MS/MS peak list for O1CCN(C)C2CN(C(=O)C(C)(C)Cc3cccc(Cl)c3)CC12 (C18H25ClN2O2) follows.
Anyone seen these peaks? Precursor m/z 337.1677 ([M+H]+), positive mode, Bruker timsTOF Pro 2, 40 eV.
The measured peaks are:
(125.016, 100%) C7H6Cl+; (139.031, 7%); (167.063, 12%) C10H12Cl+
CCS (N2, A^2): 175.8
